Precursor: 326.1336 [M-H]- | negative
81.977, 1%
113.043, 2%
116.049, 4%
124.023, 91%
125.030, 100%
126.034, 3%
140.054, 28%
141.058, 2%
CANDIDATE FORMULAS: C18H21N3OS (+1.0 ppm), C16H26NO2PS (-4.0 ppm), C12H26ClN3O3S (+7.8 ppm), C8H16F3N9O2 (+9.1 ppm), C10H22FN5O4S (+9.9 ppm); 41 CHNOPSFCl formulas within 10 ppm
FORMULA: C18H21N3OS
RDBE: 10
SMILES: CC(NC(=O)c1cccc(CC#N)c1)c1nc(C(C)(C)C)cs1
INSTRUMENT: Bruker timsTOF Pro 2
COLLISION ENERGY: 60 eV
CCS: 191.3
